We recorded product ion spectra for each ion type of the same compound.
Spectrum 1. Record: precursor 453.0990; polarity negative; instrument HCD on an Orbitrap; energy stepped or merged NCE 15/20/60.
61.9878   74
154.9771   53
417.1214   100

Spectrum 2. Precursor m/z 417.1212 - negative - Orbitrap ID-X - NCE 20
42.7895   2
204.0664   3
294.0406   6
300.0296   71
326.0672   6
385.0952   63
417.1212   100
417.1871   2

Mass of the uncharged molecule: 418.1296 from 453.0990 as [M+Cl]-, 418.1285 from 417.1212 as [M-H]-.
Chemical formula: C21H23ClN2O5
What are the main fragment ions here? from the [M-H]- precursor, 385.0952 C20H18ClN2O4-; 326.0672 C14H15ClN2O5-
Annotated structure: COC(=O)C(Cc1ccccc1)NC(=O)c1cnc(OC2CCOCC2)c(Cl)c1
